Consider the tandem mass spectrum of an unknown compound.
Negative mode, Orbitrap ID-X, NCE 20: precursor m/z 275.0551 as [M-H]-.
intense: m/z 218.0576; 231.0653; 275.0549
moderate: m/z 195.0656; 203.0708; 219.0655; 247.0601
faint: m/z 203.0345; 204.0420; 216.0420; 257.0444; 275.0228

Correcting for [M-H]-, the parent compound comes out at 275.0551 + 1.0073 = 276.0624 Da.
A 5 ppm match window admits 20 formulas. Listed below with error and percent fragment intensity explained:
C12H14F2O3S -2.9 ppm, 98%
C8H5FN10O -2.9 ppm, 9%
C14H12O6 -3.7 ppm, 100%
C6H14ClFN4O5 -4.7 ppm, 98%
Coverage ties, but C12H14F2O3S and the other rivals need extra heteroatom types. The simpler C14H12O6 is right (-3.7 ppm; RDBE 9).
Main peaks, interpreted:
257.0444 C14H9O5-, loss of water (H2O)
247.0601 C13H11O5-, loss of carbon monoxide (CO)
231.0653 C13H11O4-, loss of carbon dioxide (CO2)
219.0655 C12H11O4-, loss of C2O2
218.0576 C12H10O4-, loss of C2HO2
216.0420 C12H8O4-, loss of C2H3O2
204.0420 C11H8O4-, loss of C3H3O2
203.0708 C12H11O3-, loss of C2O3
195.0656 C10H11O4-, loss of C4O2
Structural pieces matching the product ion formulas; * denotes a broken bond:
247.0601 *c1cc(O)c2c(c1)C1(OC2=O)C(C)=CC(=O)C1O
231.0653 *c1c(O)cc(OC)cc1C1(*)C(C)=CC(=O)C1O
219.0655 *C=C(C)C1(*)OC(=O)c2c(O)cc(OC)cc21
218.0576 *C=C(C)C1(*)OC(=O)c2c(O)cc(OC)cc21
Most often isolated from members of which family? Pleosporaceae
Result: Talaroflavone | C14H12O6 | Oc1cc(OC)cc2c1C(=O)OC21C(C)=CC(=O)C1O
